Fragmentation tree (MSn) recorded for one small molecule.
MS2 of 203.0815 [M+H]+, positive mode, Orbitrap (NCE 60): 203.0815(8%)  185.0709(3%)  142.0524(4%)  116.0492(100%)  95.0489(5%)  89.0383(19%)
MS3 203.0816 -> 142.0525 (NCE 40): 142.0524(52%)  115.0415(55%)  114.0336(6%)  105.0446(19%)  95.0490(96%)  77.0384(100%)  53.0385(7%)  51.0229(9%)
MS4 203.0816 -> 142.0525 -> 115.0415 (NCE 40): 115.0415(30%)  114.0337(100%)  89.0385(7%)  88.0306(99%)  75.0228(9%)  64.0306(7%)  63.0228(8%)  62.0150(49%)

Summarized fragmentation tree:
C11H11N2O2+ -(C2H5O2)-> C9H6N2+ -(CHN)-> C8H5N+
1. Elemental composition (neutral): C11H10N2O2
2. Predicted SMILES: n1c(C(=O)O)cc(-c2ccccc2)n1C
